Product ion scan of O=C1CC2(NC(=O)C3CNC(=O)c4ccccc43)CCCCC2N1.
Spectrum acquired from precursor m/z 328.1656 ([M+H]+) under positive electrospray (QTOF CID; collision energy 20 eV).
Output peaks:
- 138.0919  100
- 162.0558  6
- 191.0819  20
- 299.1397  9
- 328.1660  37
